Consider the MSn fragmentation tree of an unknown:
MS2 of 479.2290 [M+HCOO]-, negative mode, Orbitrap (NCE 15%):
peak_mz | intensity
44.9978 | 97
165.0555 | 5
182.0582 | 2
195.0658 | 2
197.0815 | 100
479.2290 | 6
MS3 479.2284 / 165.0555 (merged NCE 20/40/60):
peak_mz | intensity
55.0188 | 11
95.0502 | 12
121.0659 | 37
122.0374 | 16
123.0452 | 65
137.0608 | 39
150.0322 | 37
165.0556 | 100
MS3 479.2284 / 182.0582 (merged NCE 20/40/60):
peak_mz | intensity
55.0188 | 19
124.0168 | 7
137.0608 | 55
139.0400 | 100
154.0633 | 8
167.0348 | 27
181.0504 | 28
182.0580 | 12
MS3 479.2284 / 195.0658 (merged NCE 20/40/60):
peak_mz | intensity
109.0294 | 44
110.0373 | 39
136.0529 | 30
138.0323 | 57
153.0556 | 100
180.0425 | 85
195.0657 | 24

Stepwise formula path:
C25H35O9-, minus C16H26O6 gives C9H9O3-
C25H35O9-, minus C16H25O5 gives C9H10O4-
C25H35O9-, minus C15H24O5 gives C10H11O4-
Based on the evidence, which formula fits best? C24H34O7
Class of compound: Fatty Acyls / Fatty alcohols
Predicted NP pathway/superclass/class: Polyketides > Linear polyketides
What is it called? Verrucosidinol
Please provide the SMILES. COc1c(C)c(C(C)(O)C(O)C(C)=CC(C)=CC2(C)OC(C)C3(C)OC23)oc(=O)c1C
